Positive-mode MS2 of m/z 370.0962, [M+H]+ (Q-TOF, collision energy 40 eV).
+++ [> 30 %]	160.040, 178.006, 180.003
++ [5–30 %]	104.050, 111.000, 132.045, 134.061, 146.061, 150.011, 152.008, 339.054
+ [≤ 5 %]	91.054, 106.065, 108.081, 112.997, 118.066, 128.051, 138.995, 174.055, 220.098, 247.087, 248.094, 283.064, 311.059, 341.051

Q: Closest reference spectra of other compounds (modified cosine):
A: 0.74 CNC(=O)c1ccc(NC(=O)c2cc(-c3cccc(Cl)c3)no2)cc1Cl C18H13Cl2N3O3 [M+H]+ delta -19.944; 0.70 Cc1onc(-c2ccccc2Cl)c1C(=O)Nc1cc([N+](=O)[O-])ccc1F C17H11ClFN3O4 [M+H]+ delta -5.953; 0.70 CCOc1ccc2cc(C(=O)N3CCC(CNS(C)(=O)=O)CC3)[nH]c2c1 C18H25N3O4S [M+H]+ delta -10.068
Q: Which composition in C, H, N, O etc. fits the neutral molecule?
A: C19H16ClN3O3
Q: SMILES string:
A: CNC(=O)c1cccc(NC(=O)c2cc(-c3cccc(Cl)c3)no2)c1C
Q: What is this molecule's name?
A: 3-(3-chlorophenyl)-N-[2-methyl-3-(methylcarbamoyl)phenyl]-1,2-oxazole-5-carboxamide
